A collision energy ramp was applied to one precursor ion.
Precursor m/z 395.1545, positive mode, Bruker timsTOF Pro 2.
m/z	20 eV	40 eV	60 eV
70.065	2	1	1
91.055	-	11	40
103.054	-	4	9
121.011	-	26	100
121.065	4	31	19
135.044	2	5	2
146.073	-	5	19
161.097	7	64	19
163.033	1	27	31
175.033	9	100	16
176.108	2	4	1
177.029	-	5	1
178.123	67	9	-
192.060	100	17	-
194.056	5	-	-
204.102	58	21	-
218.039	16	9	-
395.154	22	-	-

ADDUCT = [M+H]+
FRAGMENTS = 218.039 C10H8N3OS+; 204.102 C12H14NO2+; 192.060 C9H10N3S+; 178.123 C11H16NO+; 175.033 C9H7N2S+; 163.033 C8H7N2S+; 161.097 C11H13O+; 121.065 C8H9O+
FORMULA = C21H22N4O2S
SMILES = COc1ccccc1C1CCCN1C(=O)NCc1nnc(-c2ccccc2)s1
